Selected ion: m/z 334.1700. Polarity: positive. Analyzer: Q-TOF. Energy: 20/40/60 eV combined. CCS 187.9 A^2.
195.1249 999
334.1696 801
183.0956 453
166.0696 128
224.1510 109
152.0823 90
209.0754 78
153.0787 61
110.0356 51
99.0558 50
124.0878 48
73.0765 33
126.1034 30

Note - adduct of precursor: [M+H]+
Elemental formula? C16H23N5OS
Which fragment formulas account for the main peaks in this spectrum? 195.1249 C9H15N4O+, 183.0956 C9H15N2S+, 166.0696 C9H12NS+
List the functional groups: tertiary amine; urea; thiophene; pyrazole
Which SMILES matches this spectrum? CCCn1cc(NC(=O)NCCN2CCc3sccc3C2)cn1
